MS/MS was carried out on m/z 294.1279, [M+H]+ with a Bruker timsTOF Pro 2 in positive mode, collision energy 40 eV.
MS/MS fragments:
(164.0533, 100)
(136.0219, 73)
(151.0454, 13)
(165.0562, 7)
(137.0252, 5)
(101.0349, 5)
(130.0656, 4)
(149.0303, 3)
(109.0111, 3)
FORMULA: C14H19N3O2S
SMILES: CC(C)NC(=O)NC(=O)CN1CCSc2ccccc21
